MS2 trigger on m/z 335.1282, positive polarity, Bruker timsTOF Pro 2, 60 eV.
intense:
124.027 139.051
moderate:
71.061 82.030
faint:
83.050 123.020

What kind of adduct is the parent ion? [M+H]+
Provide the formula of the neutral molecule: C16H19ClN4O2
What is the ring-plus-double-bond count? 9
What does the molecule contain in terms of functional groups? amide; methoxy; aniline nitrogen; benzene ring; piperazine; pyrazole; aryl chloride
Resolved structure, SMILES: COc1nn(C)cc1C(=O)N1CCN(c2cccc(Cl)c2)CC1
